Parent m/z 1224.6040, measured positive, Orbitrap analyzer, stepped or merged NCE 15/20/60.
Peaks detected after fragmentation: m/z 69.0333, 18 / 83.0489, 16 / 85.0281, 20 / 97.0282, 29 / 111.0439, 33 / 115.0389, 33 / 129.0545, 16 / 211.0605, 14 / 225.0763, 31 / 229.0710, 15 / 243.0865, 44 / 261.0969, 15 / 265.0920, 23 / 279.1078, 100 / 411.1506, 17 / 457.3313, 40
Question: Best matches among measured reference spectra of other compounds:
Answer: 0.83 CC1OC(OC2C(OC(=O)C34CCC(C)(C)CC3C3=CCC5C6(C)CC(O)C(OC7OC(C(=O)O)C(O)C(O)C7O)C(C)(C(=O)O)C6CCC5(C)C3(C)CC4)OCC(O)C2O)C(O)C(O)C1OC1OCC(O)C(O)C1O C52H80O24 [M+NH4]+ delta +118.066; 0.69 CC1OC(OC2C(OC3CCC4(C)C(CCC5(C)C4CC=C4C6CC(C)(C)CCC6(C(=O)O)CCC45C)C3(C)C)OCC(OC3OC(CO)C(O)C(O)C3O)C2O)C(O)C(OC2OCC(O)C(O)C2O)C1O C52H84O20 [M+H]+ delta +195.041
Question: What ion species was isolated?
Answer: [M+NH4]+
Question: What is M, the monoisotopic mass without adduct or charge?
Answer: 1206.5669
Question: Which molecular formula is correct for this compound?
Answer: C57H90O27
Question: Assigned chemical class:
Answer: Lipids and lipid-like molecules > Prenol lipids > Terpene glycosides
Question: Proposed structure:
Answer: CC1OC(OC2C(OC(=O)C34CCC(C)(C)CC3C3=CCC5C6(C)CC(O)C(OC7OC(CO)C(O)C(O)C7OC7OCC(O)C(O)C7O)C(C)(C(=O)O)C6CCC5(C)C3(C)CC4)OCC(O)C2O)C(O)C(O)C1OC1OCC(O)C(O)C1O
